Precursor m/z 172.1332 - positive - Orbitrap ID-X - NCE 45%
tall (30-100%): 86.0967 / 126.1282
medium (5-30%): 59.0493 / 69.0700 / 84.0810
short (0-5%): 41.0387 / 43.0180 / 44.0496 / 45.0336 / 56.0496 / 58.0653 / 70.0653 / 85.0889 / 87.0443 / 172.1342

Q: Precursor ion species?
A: [M+H]+
Q: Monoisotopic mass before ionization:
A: 171.1259
Q: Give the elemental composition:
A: C9H17NO2
Q: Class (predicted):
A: Carboxylic acids and derivatives
Q: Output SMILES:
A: CC(C)(C(=O)O)N1CCCCC1
